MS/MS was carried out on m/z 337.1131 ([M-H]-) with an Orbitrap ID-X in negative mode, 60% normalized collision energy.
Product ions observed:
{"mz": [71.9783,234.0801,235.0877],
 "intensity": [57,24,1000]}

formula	C18H18N4OS
groups	benzene ring, pyrimidine
smiles	CCNC(=S)Nn1c(-c2ccc(C)cc2)nc2ccccc2c1=O
